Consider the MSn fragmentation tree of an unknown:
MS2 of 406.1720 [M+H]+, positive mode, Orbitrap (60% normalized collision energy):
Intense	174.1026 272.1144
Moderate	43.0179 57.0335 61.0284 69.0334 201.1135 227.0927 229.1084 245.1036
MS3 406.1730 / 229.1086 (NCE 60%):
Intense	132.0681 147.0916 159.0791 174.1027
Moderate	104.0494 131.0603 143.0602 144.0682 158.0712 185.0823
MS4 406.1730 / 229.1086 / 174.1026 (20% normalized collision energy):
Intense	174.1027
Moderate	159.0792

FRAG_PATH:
C18H24N5O6+, minus C6H11NO5 gives C12H13N4O+, minus C2HNO gives C10H12N3+
{"formula": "C18H23N5O6", "np_class": "Alkaloids / Pseudoalkaloids", "smiles": "Cc1cc2nc3c(=O)[nH]c(=O)nc-3n(CC(O)C(O)C(O)CO)c2cc1N(C)C", "name": "Roseoflavin"}
